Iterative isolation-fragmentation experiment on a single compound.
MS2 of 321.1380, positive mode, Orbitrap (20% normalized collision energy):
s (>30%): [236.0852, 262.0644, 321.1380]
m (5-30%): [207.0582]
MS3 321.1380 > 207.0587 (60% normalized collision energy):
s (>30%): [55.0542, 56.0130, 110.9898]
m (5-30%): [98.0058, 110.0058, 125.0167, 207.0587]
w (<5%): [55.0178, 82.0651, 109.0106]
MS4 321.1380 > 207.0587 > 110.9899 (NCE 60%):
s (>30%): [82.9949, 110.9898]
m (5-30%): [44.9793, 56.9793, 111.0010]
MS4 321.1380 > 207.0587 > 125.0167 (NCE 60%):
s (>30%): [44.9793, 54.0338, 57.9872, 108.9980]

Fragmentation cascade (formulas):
C15H21N4O2S+ -(C5H10N2O)-> C10H11N2OS+ -(C5H6O)-> C5H5N2S+
Q: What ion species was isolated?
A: [M+H]+
Q: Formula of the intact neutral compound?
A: C15H20N4O2S
Q: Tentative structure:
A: CC(C)NC(=O)N1CCCC(c2nnc(-c3cccs3)o2)C1
